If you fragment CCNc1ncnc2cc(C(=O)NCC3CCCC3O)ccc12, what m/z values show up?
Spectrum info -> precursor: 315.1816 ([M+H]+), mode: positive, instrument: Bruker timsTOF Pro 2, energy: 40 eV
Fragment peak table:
+++ over 30%: 200.083 [C11H10N3O+]	315.182 [C17H23N4O2+]
++ 5 to 30%: 145.077	172.052 [C9H6N3O+]	172.088 [C10H10N3+]	173.095	174.103 [C10H12N3+]	189.078 [C9H9N4O+]	217.109 [C11H13N4O+]	229.109 [C12H13N4O+]	297.171 [C17H21N4O+]
+ up to 5%: 117.046	144.057 [C8H6N3+]	155.061 [C10H7N2+]	157.064	202.098 [C11H12N3O+]	269.140 [C15H17N4O+]	287.151 [C15H19N4O2+]
